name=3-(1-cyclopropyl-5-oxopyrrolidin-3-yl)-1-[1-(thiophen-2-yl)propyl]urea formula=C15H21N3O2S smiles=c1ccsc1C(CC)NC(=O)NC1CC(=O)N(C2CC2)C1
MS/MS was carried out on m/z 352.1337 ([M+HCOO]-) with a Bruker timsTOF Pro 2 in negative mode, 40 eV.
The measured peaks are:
m/e | Intensity
----- | -----
82.9955 | 0.19
99.0561 | 0.10
111.0551 | 0.13
122.0622 | 0.20
140.0534 | 1.00
149.0710 | 0.08
183.0602 | 0.25
Collision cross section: 188.4
